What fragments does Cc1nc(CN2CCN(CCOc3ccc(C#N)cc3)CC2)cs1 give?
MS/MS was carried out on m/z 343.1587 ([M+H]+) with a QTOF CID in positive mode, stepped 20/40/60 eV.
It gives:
70.9955=27 | 84.0685=4 = C4H8N2+ | 99.0921=3 = C5H11N2+ | 112.0221=77 = C5H6NS+ | 114.0183=3
230.1289=5 = C13H16N3O+ | 343.1593=100 = C18H23N4OS+
